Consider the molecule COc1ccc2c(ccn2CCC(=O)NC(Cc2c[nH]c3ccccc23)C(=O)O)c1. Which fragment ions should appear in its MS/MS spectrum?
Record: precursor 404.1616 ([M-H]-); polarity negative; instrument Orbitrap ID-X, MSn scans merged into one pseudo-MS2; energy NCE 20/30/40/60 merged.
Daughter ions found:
257.0920 14 C14H13N2O3-
213.1024 7 C13H13N2O-
203.0817 25 C11H11N2O2-
195.0919 3 C13H11N2-
159.0921 7 C10H11N2-
146.0606 16 C9H8NO-
142.0656 5 C10H8N-
131.0371 100 C8H5NO-
128.0349 15 C5H6NO3-
116.0502 18 C8H6N-
84.0451 6 C4H6NO-
82.0295 4 C4H4NO-
74.0244 10 C2H4NO2-
70.0295 13 C3H4NO-
41.9982 7 CNO-
